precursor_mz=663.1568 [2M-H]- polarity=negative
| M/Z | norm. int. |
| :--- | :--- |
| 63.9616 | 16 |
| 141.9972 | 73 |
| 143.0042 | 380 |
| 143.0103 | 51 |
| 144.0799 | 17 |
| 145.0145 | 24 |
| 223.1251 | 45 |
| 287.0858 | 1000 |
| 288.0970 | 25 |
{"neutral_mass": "332.0831", "formula": "C16H16N2O4S", "rdbe": "10", "groups": "carboxylic acid, aniline nitrogen, sulfonamide, benzene ring", "smiles": "Cn1cc(S(=O)(=O)N2CC3(CC3)c3ccccc32)cc1C(=O)O", "name": "4-({1',2'-dihydrospiro[cyclopropane-1,3'-indol]-1'-yl}sulfonyl)-1-methyl-1H-pyrrole-2-carboxylic acid", "instrument": "Bruker timsTOF Pro 2", "collision_energy": "60 eV", "ccs": "234.8"}
